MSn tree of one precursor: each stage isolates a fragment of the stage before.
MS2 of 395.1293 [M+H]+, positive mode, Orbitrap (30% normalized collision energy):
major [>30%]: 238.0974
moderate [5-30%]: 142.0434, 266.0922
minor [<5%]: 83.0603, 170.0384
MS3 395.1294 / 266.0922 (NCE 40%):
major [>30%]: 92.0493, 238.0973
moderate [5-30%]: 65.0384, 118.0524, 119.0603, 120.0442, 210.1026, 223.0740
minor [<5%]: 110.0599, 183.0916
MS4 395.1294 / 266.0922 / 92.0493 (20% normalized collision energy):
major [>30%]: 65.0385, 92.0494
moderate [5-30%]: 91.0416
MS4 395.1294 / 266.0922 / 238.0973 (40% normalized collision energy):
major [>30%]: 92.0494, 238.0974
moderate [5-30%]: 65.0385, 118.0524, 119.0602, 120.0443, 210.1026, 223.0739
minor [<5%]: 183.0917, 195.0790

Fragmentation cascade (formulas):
C19H19N6O2S+, minus C4H7N3S gives C15H12N3O2+, minus CO gives C14H12N3O+
MolecularFormula:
C19H18N6O2S
Annotation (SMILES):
CCc1nnc(NC(=O)COc2ccc(C)cc2-n2nc3ccccc3n2)s1
Any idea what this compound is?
2-[2-(2H-1,2,3-benzotriazol-2-yl)-4-methylphenoxy]-N-(5-ethyl-1,3,4-thiadiazol-2-yl)acetamide
